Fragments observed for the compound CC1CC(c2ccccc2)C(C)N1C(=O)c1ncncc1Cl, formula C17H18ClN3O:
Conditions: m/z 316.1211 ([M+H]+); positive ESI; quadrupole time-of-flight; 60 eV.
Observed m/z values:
dominant (30-100%): 85.979,91.055 [C7H7+],112.991 [C4H2ClN2+],115.055 [C9H7+],117.071 [C9H9+] | intermediate (5-30%): 129.071 [C10H9+]
